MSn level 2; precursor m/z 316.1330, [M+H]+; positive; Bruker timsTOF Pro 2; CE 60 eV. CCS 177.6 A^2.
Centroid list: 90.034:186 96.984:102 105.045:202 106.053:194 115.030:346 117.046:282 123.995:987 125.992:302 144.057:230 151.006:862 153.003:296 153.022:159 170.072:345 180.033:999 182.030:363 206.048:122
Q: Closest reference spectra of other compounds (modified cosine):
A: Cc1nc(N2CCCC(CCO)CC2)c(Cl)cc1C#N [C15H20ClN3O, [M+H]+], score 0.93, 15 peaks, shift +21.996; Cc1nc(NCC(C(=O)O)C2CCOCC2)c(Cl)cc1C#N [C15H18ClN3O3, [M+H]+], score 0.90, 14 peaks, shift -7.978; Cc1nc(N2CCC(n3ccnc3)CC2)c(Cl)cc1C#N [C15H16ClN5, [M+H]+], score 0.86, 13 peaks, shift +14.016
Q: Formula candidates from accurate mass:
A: C16H18ClN5 (+2.1 ppm), C10H22FN3O5S (-2.2 ppm), C11H23FNO6P (+3.2 ppm), C10H25N3O4S2 (-9.3 ppm), C9H23ClN5O3P (+9.6 ppm); 46 CHNOPSFCl formulas within 10 ppm
Q: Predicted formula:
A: C16H18ClN5
Q: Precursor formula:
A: C16H19ClN5+
Q: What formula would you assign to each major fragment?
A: 180.033 C8H7ClN3+, 170.072 C10H8N3+, 151.006 C7H4ClN2+, 123.995 C6H3ClN+, 115.030 C7H3N2+
Q: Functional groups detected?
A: nitrile, pyridine, piperidine, pyrazole, aryl chloride
Q: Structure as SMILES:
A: Cc1nc(N2CCC(c3cnn(C)c3)CC2)c(Cl)cc1C#N
